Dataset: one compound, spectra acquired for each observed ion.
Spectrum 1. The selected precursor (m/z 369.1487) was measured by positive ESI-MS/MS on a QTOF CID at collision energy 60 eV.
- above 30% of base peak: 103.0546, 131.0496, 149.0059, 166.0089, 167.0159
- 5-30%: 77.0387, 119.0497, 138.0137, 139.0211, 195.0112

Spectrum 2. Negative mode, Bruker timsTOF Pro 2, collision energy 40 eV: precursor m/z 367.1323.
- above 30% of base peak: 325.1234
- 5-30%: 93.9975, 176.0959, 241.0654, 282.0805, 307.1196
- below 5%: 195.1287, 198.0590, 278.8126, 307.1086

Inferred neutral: 368.1414 from 369.1487 as [M+H]+; 368.1396 from 367.1323 as [M-H]-
Chemical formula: C17H24N2O5S
Assign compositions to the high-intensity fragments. from the [M+H]+ precursor, 195.0112 C9H7O3S+; 166.0089 C8H6O2S+; 149.0059 C8H5OS+; 131.0496 C9H7O+; 103.0546 C8H7+
Can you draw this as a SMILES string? C1CN(C(=O)c2cc(C)c(C)c(S(=O)(=O)NC)c2)CCC1OC(C)=O
Identify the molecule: 1-[3,4-dimethyl-5-(methylsulfamoyl)benzoyl]piperidin-4-yl acetate
